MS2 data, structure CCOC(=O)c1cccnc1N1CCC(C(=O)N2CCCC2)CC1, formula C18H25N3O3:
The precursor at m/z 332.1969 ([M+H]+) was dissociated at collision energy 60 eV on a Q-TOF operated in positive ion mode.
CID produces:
high (above 30% of base peak) | 133.0401 [C7H5N2O+] 169.0765 [C11H9N2+] 106.0293 [C6H4NO+] 159.0558 [C9H7N2O+] 187.0871 [C11H11N2O+] 185.0711 [C11H9N2O+] 78.0346 [C5H4N+]
mid (5-30%) | 98.0608 [C5H8NO+] 166.1231 [C10H16NO+] 197.0715 [C12H9N2O+] 168.0687 [C11H8N2+] 121.0403 [C6H5N2O+] 159.0922 [C10H11N2+] 215.0822 [C12H11N2O2+] 131.0607 [C8H7N2+]
